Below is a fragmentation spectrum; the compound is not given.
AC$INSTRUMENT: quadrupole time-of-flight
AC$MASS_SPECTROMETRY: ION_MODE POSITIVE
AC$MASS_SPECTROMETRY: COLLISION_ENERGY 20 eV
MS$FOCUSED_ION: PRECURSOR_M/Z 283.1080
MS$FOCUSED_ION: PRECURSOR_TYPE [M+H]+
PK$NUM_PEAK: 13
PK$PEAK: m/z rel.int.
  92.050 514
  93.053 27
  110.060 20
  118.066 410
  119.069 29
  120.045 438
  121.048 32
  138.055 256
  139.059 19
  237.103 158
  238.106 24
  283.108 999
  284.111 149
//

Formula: C16H14N2O3
Groups: carboxylic acid; amide; benzene ring; pyridine
Smiles: Cc1cccc(C(=O)N2CC(C(=O)O)c3ccccc32)n1
Name: 1-(6-methylpyridine-2-carbonyl)-2,3-dihydro-1H-indole-3-carboxylic acid
